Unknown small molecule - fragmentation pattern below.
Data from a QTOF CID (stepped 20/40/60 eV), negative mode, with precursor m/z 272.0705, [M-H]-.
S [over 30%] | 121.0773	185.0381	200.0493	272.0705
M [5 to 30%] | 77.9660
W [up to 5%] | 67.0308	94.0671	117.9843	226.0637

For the [M-H]- case the neutral comes to 272.0705 + 1.0073 = 273.0778 Da.
Mass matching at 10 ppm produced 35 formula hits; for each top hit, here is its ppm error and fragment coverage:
C8H17FNO6P +0.1 ppm, 99%
C9H17ClFNO5 -0.6 ppm, 99%
C10H15N3O4S -2.0 ppm, 100%
C9H13FN5O2P -4.8 ppm, 100%
C8H14F3N3O2S +6.9 ppm, 100%
Tied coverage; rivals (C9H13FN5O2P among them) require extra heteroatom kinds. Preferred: C10H15N3O4S, -2.0 ppm, RDBE 5.
Explaining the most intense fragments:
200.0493 C7H10N3O2S-, loss of C3H4O2
185.0381 C7H9N2O2S-, loss of C3H5NO2
121.0773 C7H9N2-, loss of C3H5NO4S
77.9660 NO2S-, loss of C10H14N2O2
Explained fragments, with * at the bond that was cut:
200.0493 *NS(=O)(=O)c1cnn(CC2CC2)c1
185.0381 *S(=O)(=O)c1cnn(CC2CC2)c1
121.0773 *c1cnn(CC2CC2)c1
77.9660 *NS(*)(=O)=O
Output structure CC(NS(=O)(=O)c1cnn(CC2CC2)c1)C(=O)O, formula C10H15N3O4S.
